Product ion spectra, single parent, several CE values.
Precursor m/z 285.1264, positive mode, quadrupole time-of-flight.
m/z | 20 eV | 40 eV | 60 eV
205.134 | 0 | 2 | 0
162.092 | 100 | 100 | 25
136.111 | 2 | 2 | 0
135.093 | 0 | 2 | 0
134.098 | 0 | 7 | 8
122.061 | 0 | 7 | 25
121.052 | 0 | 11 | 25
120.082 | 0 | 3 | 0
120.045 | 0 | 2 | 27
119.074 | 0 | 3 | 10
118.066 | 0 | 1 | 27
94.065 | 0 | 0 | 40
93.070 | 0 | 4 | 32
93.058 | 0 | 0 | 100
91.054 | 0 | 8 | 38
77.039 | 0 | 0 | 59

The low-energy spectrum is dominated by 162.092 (C10H12NO+), the high-energy spectrum by 93.058 (C6H7N+).
Q: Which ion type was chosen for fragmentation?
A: [M+H]+
Q: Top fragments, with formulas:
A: 162.092 C10H12NO+; 122.061 C7H8NO+; 121.052 C7H7NO+; 120.045 C7H6NO+; 118.066 C8H8N+; 94.065 C6H8N+; 93.058 C6H7N+; 91.054 C7H7+
Q: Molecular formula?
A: C13H20N2O3S
Q: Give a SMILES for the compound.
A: Cc1c(C(=O)NCCS(C)(=O)=O)cc(C)n1C1CC1
